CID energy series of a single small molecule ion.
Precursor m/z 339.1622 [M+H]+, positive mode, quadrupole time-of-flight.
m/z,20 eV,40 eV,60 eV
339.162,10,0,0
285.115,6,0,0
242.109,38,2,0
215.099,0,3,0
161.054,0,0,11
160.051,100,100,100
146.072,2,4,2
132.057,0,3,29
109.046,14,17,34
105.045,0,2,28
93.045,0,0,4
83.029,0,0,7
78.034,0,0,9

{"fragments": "160.051 C8H6N3O+; 109.046 C7H6F+", "formula": "C19H19FN4O", "smiles": "Cc1ccn2ncc(C(=O)N(Cc3ccc(F)cc3)CC3CC3)c2n1"}
